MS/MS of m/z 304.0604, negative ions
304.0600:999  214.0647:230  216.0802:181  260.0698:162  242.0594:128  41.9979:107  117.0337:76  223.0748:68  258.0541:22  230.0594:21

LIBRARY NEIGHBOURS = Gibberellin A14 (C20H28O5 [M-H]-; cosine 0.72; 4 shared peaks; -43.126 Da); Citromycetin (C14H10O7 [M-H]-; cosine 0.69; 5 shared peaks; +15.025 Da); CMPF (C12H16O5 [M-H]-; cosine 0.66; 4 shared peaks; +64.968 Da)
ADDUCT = [M-H]-
CANDIDATE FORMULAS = C13H11F4NO3 (+0.6 ppm), C11H13F6NS (+1.3 ppm), C18H11NO4 (-3.7 ppm); 33 CHNOPSFCl formulas within 5 ppm
FORMULA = C18H11NO4
FRAGMENTS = 260.0698 C17H10NO2-; 216.0802 C16H10N-; 214.0647 C16H8N-
DIAGNOSTIC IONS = 41.9979 = cyanate
GROUPS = imide, phenol, benzene ring
SMILES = O=C1NC(=O)c2c(O)c(-c3ccccc3)c(O)c3cccc1c23
INSTRUMENT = Orbitrap ID-X
COLLISION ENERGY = NCE 20/60 merged
